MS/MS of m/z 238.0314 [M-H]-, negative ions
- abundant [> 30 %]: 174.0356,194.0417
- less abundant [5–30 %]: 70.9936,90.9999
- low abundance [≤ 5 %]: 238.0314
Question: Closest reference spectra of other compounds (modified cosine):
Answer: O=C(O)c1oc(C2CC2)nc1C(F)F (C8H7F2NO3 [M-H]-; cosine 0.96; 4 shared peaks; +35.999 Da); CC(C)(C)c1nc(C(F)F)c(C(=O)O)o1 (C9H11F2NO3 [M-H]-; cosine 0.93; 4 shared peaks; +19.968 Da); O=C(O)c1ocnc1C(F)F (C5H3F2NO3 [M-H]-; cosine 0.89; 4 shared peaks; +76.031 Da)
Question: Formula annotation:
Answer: C11H7F2NO3
Question: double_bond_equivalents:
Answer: 8
Question: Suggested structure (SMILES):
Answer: O=C(O)c1oc(-c2ccccc2)nc1C(F)F
Question: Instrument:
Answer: Orbitrap ID-X
Question: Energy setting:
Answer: NCE 20
